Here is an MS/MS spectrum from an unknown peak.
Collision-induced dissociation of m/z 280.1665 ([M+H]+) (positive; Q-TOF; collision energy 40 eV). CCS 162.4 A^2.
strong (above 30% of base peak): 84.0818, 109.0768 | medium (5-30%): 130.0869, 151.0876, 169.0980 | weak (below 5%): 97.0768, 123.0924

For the [M+H]+ case the neutral comes to 280.1665 - 1.0073 = 279.1592 Da.
Searched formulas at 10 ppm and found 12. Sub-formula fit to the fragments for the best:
C14H21N3O3 +3.3 ppm, 83%
C12H18FN7 -5.5 ppm, 58%
C8H22N7O2P +7.0 ppm, 78%
The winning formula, C14H21N3O3, shows a +3.3 ppm deviation and RDBE 6.
So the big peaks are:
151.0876 C8H11N2O+, loss of C6H11NO2
130.0869 C6H12NO2+, loss of C8H10N2O
109.0768 C6H9N2+, loss of C8H13NO3
97.0768 C5H9N2+, loss of C9H13NO3
84.0818 C5H10N+, loss of C9H12N2O3; tetrahydropyridinium (piperidine type)
Annotation: Cc1nn(C)cc1CCC(=O)N1CCCCC1C(=O)O, C14H21N3O3
